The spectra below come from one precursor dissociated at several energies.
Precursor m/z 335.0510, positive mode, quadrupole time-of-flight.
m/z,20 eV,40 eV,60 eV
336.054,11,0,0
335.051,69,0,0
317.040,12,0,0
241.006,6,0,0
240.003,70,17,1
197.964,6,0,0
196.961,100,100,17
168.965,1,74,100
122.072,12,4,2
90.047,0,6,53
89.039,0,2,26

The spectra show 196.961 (C8H6BrO+) as the strongest signal at low energy, with 168.965 (C7H6Br+) taking its place at high energy.
Adduct: [M+H]+
Formula: C14H15BrN4O
Smiles: Cc1ccc(Br)cc1C(=O)NCCNc1cnccn1
